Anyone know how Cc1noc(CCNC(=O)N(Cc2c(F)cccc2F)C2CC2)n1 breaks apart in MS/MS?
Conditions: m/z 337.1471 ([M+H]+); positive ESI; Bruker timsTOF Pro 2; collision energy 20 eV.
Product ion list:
INTENSE (30-100%): 127.0363 [C7H5F2+] / 184.0944 [C10H12F2N+]
MODERATE (5-30%): 154.0624 [C6H8N3O2+] / 253.0924 / 337.1486 [C16H19F2N4O2+]
FAINT (0-5%): 210.0736 [C11H10F2NO+] / 237.0840 [C12H11F2N2O+]
CCS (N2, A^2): 171.1
